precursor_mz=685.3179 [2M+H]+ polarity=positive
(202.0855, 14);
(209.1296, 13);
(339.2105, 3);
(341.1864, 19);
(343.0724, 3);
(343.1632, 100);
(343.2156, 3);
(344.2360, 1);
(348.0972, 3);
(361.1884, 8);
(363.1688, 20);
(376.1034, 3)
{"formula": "C17H21F3N2O2", "instrument": "Bruker timsTOF Pro 2", "collision_energy": "20 eV", "ccs": "248.2"}
